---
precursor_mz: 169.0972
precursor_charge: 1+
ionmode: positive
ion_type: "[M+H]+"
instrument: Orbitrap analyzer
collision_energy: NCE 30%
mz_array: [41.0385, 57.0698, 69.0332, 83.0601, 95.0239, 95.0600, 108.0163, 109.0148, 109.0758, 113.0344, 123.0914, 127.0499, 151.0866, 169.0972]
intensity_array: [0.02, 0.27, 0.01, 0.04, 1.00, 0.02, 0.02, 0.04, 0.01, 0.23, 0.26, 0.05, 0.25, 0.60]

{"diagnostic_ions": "57.0698 = butyl cation", "formula": "C8H12N2O2", "groups": "carboxylic acid, pyrazole", "smiles": "CC(C)Cn1ccc(C(=O)O)n1", "name": "1-ISOBUTYL-1H-PYRAZOLE-3-CARBOXYLIC ACID"}
